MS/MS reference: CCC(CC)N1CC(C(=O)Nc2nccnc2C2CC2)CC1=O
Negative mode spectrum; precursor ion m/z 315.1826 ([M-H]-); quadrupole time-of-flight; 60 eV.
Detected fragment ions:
116.0283 3
118.0416 100 C6H4N3-
131.0506 4
132.0567 50 C7H6N3-
133.0705 5
134.0733 6 C7H8N3-
172.0613 2
